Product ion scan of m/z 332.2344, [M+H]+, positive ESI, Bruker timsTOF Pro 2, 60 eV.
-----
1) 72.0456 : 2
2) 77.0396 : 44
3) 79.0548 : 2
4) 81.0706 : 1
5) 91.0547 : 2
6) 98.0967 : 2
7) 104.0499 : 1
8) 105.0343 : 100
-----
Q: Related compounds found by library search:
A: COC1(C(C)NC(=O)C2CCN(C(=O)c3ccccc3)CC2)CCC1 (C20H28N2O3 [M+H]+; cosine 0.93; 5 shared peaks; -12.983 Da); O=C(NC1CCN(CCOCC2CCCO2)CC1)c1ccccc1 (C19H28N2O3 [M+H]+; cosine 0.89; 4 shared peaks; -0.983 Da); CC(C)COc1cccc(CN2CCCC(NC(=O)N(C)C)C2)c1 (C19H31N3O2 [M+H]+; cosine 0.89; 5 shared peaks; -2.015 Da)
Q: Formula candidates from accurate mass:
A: C16H30FN3O3 (0.0 ppm), C19H29N3O2 (+3.5 ppm), C16H33N3O2S (-6.7 ppm), C16H30F5N (-8.2 ppm); 13 CHNOPSFCl formulas within 10 ppm
Q: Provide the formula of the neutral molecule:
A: C19H29N3O2
Q: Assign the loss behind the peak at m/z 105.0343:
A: C12H25N3O
Q: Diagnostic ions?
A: 105.0343 = benzoyl; 77.0396 = phenyl
Q: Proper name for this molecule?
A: N-ethyl-3-[(phenylformamido)methyl]-N-(propan-2-yl)piperidine-1-carboxamide
Q: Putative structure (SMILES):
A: CCN(C(=O)N1CCCC(CNC(=O)c2ccccc2)C1)C(C)C
